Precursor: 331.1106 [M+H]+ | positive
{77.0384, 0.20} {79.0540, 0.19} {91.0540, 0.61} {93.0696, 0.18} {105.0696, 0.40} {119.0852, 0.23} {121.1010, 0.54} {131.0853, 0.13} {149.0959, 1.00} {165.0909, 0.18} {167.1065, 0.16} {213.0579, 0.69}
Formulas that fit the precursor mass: C17H18N2O3S (-1.5 ppm), C10H18N8OS2 (-3.6 ppm), C13H21ClF2O5 (-3.7 ppm), C9H17ClF2N6O3 (+4.4 ppm); 38 CHNOPSFCl formulas within 5 ppm
Which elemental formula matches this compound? C17H18N2O3S
Which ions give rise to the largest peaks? 213.0579 C10H13O3S+; 149.0959 C10H13O+; 131.0853 C10H11+; 121.1010 C9H13+; 119.0852 C9H11+; 105.0696 C8H9+; 77.0384 C6H5+
Structure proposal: COc1c(C)cc(S(=O)(=O)n2cnc3ccccc32)c(C)c1C
Instrument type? Orbitrap ID-X, MSn scans merged into one pseudo-MS2
Energy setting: NCE 20/30/40/60 merged
